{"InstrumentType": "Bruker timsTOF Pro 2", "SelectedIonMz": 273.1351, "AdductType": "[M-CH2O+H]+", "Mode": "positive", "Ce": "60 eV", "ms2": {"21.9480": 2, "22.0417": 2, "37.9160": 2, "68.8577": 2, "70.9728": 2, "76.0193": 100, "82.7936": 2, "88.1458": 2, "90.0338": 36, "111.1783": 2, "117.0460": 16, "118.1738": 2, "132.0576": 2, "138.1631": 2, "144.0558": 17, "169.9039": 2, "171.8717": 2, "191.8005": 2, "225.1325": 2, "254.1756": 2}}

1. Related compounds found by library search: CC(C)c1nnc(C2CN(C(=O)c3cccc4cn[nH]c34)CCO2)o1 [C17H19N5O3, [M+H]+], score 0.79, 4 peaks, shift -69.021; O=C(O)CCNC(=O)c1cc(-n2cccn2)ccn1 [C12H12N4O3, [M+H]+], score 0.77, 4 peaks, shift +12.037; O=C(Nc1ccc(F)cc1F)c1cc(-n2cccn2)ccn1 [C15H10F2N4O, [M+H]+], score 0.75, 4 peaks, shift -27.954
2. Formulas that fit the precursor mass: C15H18N4O3 (+1.6 ppm), C13H20F2N4S (+2.4 ppm), C12H22N4O3S (-9.5 ppm); 33 CHNOPSFCl formulas within 10 ppm
3. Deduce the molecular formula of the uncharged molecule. C15H18N4O3
4. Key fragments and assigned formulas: 144.0558 C8H6N3+; 117.0460 C7H5N2+; 90.0338 C6H4N+; 76.0193 C5H2N+
5. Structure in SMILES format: c1(-n2cccn2)ccnc(C(=O)N2CC(OC)CC2CO)c1
